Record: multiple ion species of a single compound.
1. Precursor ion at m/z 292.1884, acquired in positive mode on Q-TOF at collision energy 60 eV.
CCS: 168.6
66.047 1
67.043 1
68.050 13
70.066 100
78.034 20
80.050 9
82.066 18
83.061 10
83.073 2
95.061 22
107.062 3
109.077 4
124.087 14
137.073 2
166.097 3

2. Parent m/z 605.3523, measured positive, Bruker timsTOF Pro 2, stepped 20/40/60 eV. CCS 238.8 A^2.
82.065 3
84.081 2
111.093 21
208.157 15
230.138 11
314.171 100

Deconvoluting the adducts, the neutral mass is 291.1811 from 292.1884 as [M+H]+, 291.1815 from 605.3523 as [2M+Na]+.
{"formula": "C13H21N7O", "fragments": "from the [2M+Na]+ precursor, 314.171 C13H21N7NaO+; 230.138 C10H17N5Na+; 208.157 C10H18N5+; 111.093 C6H11N2+", "smiles": "CCCCn1nnnc1CN1CCCC1c1noc(C)n1"}
